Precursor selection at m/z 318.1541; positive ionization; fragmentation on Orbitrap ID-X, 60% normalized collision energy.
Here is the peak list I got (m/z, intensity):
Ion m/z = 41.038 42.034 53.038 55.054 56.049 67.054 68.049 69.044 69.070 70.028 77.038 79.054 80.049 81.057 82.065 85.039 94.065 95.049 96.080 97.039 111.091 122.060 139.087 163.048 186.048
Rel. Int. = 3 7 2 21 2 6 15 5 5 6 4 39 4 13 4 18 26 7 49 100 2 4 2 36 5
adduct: [M+H]+
neutral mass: 317.1463
precursor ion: C13H19F3N5O+
fragments: 163.048 C6H6F3N2+, 97.039 C4H5N2O+, 96.080 C6H10N+, 94.065 C6H8N+, 85.039 C3H5N2O+, 79.054 C6H7+, 68.049 C4H6N+, 55.054 C4H7+
formula: C13H18F3N5O
rdbe: 6
groups: primary amine; urea; pyrrolidine; pyrazole; trifluoromethyl
smiles: Cn1nc(C(F)(F)F)cc1CNC(=O)N1CC2CCC2(N)C1
